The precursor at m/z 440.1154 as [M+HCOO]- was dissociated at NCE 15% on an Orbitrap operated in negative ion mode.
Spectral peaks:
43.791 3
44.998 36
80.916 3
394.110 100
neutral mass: 395.1167
precursor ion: C20H24Cl2N3O4-
fragments: 394.110 C19H22Cl2N3O2-
neutral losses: CH2O2 (formic acid from the adduct) to 394.110
formula: C19H23Cl2N3O2
rdbe: 9
groups: lactam; urea; benzene ring; piperidine; aryl chloride
smiles: O=C1CC(C2CCCCN2C(=O)NC2CCc3c2ccc(Cl)c3Cl)CN1
